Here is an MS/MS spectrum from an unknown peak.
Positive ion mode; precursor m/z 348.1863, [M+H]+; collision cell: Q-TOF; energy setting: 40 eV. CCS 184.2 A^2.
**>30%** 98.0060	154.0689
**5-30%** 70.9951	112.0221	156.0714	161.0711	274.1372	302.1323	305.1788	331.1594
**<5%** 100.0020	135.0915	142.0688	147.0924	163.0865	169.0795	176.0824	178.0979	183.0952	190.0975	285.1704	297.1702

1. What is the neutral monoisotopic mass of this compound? 347.1780
2. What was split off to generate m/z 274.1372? C2H6N2O
3. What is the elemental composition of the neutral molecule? C17H25N5OS
4. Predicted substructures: amide, secondary amine, pyrazole, thiazole
5. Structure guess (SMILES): CC(C)(C)c1nc(CNCC2CCn3ncc(C(N)=O)c3C2)cs1
